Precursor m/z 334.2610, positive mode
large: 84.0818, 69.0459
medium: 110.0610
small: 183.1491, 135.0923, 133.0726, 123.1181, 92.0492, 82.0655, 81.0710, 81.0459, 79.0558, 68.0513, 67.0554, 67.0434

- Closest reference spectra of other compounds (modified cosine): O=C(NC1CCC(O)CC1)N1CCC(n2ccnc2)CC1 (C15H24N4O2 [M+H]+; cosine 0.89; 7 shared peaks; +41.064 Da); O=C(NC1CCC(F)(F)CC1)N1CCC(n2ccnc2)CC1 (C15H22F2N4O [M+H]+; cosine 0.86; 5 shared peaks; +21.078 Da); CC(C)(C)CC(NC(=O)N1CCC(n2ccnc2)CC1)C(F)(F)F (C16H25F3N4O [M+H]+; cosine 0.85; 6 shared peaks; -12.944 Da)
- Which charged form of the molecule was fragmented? [M+H]+
- Deduce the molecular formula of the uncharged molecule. C18H31N5O
- Give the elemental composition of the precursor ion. C18H32N5O+
- For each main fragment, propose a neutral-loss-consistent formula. 110.0610 C6H8NO+; 84.0818 C5H10N+; 82.0655 C5H8N+; 81.0710 C6H9+; 69.0459 C3H5N2+
- Give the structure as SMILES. CC1(C)CC(NC(=O)N2CCCCC2c2ncc[nH]2)CC(C)(C)N1
- Instrument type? Bruker timsTOF Pro 2
- Energy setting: 60 eV
- Collision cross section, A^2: 181.1
